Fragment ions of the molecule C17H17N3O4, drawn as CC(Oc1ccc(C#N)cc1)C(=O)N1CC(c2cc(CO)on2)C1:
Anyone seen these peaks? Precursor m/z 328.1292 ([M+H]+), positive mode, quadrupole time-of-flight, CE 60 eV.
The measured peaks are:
DOMINANT [> 30 %]: m/z 91.0548 / 102.0343 / 126.0555
INTERMEDIATE [5–30 %]: m/z 75.0227 / 80.0495 / 96.0453 / 108.0443 / 116.0502 / 117.0563 / 118.0658 / 128.0497 / 130.0401
Collision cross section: 182.9
